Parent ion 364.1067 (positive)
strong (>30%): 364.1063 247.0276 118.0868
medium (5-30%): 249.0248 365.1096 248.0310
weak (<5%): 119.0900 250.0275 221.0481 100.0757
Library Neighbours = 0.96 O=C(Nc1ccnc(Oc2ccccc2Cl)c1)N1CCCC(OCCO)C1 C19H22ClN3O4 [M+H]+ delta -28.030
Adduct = [M+H]+
Neutral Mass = 363.0986
Formula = C17H18ClN3O4
Groups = alcohol; urea; benzene ring; pyridine; pyrrolidine; aryl chloride
Smiles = O=C(Nc1ccnc(Oc2ccccc2Cl)c1)N1CC(O)CC1CO
Instrument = Bruker timsTOF Pro 2
Collision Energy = 20 eV
Ccs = 184.1
